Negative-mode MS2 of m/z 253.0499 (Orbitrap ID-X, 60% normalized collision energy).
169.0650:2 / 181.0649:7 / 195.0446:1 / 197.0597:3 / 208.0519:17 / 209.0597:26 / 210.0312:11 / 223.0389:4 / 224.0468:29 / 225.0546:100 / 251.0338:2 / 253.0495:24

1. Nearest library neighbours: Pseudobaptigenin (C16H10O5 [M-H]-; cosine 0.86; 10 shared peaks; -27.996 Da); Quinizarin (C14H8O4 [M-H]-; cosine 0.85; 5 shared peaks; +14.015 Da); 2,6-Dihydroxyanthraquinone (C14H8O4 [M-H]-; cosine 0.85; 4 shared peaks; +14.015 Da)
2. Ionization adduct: [M-H]-
3. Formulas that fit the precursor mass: C9H11N4O3P (+1.2 ppm), C15H10O4 (-2.9 ppm), C9H19O2PS2 (+3.0 ppm), C6H9F3N6S (+4.0 ppm); 15 CHNOPSFCl formulas within 5 ppm
4. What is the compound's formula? C15H10O4
5. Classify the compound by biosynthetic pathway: Polyketides > Polycyclic aromatic polyketides
6. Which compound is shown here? Rubiadin
7. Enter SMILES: Cc1c(O)cc2c(c1O)C(=O)c1ccccc1C2=O
8. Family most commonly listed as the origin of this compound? Rubiaceae
